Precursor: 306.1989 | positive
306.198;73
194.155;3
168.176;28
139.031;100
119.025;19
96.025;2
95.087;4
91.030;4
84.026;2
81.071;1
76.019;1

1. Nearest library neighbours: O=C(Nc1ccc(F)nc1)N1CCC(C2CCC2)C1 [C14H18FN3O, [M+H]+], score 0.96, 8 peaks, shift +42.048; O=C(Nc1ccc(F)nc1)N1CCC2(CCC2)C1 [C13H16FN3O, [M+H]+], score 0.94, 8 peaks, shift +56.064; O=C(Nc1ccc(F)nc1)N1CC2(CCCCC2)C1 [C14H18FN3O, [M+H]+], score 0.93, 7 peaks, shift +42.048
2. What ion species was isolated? [M+H]+
3. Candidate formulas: C15H29FNO2P (-1.2 ppm), C9H23N9O3 (-2.5 ppm), C17H24FN3O (+4.2 ppm); 13 CHNOPSFCl formulas within 10 ppm
4. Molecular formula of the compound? C17H24FN3O
5. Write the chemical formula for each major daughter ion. 194.155 C12H20NO+, 168.176 C11H22N+, 139.031 C6H4FN2O+, 119.025 C6H3N2O+, 95.087 C7H11+
6. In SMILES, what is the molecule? CC1CCN(C(=O)Nc2ccc(F)nc2)CC12CCCCC2
7. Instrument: Bruker timsTOF Pro 2
8. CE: stepped 20/40/60 eV
